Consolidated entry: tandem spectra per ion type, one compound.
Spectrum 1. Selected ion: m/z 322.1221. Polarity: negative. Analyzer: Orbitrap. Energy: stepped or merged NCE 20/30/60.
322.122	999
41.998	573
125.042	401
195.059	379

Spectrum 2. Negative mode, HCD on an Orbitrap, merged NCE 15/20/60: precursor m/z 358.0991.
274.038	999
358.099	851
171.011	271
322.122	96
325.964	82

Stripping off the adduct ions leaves 323.1294 from 322.1221 as [M-H]-; 323.1297 from 358.0991 as [M+Cl]-.
FORMULA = C15H21N3O3S
FRAGMENTS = from the [M-H]- precursor, 195.059 C9H11N2OS-; 41.998 CNO-
SMILES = NC(=O)C1(O)CCN(C(=O)c2scnc2C2CCCC2)CC1
NAME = 1-(4-cyclopentyl-1,3-thiazole-5-carbonyl)-4-hydroxypiperidine-4-carboxamide
